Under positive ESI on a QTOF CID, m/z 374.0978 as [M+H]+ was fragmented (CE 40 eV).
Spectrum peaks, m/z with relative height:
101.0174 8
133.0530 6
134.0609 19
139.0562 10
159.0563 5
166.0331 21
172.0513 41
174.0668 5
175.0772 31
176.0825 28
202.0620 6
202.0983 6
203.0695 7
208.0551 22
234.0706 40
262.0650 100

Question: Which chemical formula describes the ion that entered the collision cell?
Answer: C18H17FN3O3S+
Question: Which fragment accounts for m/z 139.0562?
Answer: C8H8FO+
Question: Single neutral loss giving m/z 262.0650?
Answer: C6H5FO
Question: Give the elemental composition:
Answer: C18H16FN3O3S
Question: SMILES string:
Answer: COc1ccc(-c2nsc(NC(=O)C(C)Oc3ccccc3F)n2)cc1
Question: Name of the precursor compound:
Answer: 2-(2-fluorophenoxy)-N-[3-(4-methoxyphenyl)-1,2,4-thiadiazol-5-yl]propanamide
